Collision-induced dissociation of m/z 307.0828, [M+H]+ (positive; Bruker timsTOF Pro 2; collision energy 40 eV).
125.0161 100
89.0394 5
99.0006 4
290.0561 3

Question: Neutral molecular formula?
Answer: C13H14ClF3N2O
Question: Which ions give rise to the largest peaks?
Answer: 290.0561 C13H12ClF3NO+
Question: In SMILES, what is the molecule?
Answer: NC(=O)C1CN(Cc2cccc(Cl)c2)CC1C(F)(F)F
